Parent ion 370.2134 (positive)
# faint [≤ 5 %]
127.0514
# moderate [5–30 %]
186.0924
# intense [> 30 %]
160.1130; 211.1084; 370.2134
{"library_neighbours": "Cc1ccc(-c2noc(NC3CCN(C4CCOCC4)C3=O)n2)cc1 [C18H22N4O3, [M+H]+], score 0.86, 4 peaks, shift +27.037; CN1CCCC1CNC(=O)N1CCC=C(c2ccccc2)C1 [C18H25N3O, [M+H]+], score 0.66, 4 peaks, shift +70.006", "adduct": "[M+H]+", "formula": "C21H27N3O3", "rdbe": "10", "groups": "lactam, urea, benzene ring", "smiles": "O=C(NC1CCN(C2CCOCC2)C1=O)N1CCC=C(c2ccccc2)C1", "instrument": "Bruker timsTOF Pro 2", "collision_energy": "20 eV", "ccs": "199.9"}
